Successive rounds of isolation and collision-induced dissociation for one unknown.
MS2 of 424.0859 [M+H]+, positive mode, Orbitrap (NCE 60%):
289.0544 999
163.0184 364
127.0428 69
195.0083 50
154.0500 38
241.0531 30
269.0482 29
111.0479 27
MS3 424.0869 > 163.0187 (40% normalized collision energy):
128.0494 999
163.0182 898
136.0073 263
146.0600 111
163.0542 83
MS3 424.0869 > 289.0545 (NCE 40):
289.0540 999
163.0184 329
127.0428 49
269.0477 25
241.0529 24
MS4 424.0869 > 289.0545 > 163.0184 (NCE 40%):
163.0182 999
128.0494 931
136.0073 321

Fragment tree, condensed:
C22H16ClFN3O3+ -(C7H5NO2)-> C15H11ClFN2O+
FORMULA	C22H15ClFN3O3
SMILES	Cc1ccc(C(=O)Nc2ccc(Oc3ccnc4cc(Cl)ccc34)c(F)c2)c(=O)[nH]1
